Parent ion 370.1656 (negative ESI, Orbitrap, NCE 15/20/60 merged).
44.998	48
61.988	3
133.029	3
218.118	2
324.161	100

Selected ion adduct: [M+HCOO]-. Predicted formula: C20H23NO3. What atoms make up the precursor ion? C21H24NO5-. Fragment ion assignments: 324.161 C20H22NO3-, 133.029 C8H5O2-. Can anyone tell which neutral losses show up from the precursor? CH2O2 (formic acid from the adduct) to 324.161. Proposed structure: O=C(Cc1ccc(O)cc1)N1CCCC1CC(O)c1ccccc1.
